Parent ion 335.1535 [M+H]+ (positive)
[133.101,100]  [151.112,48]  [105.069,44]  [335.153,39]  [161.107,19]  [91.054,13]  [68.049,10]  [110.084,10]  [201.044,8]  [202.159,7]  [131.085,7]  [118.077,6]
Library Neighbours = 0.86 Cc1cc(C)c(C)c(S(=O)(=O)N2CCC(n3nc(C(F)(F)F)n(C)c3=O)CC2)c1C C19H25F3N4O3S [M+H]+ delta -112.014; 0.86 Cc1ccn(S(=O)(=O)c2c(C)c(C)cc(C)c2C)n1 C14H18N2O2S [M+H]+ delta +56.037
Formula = C16H22N4O2S
Precursor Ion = C16H23N4O2S+
Rdbe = 8
Smiles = Cc1cc(C)c(C)c(S(=O)(=O)N2CCC(n3ccnn3)C2)c1C
Instrument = Orbitrap ID-X
Collision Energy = stepped or merged NCE 20/30/60
